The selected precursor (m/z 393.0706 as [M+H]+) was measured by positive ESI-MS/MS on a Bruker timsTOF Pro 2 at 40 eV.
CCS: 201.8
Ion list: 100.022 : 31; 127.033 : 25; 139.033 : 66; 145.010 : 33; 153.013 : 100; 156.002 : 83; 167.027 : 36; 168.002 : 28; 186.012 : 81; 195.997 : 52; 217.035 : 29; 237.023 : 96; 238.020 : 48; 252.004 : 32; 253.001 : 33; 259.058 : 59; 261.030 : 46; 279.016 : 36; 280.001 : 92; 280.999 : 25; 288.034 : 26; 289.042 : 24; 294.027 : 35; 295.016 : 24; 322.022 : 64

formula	C16H14ClFN6OS
groups	amide; tertiary amine; benzene ring; thiazole; aryl fluoride; aryl chloride
smiles	CN1CCc2nc(NC(=O)c3cn(-c4cccc(Cl)c4F)nn3)sc2C1
